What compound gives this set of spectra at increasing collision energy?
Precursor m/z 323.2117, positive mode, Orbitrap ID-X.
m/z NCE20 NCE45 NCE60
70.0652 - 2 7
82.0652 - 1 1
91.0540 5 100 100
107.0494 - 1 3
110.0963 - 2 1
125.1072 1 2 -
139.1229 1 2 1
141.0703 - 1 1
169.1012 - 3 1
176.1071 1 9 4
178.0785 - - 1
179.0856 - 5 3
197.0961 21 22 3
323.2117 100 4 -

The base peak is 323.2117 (C21H27N2O+) when the collision energy is low and 91.0540 (C7H7+) when it is high.
1. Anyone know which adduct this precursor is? [M+H]+
2. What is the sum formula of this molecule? C21H26N2O
3. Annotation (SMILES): c1ccc(COc2ccccc2CNC2CN3CCC2CC3)cc1
